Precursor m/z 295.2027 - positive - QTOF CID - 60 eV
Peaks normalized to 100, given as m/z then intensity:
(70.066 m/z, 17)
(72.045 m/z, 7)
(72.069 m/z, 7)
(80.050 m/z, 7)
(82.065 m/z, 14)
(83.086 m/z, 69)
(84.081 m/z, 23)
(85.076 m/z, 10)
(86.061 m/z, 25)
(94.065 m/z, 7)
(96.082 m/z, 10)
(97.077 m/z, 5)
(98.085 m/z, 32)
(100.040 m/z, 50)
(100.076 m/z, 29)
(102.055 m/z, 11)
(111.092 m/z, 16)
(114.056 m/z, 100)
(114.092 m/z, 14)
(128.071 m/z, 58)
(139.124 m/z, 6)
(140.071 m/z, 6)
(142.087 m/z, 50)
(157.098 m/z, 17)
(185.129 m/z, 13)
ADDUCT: [M+H]+
FORMULA: C16H26N2O3
SMILES: O=C1OCCC1N1CCCN(C(=O)CC2CCCC2)CC1
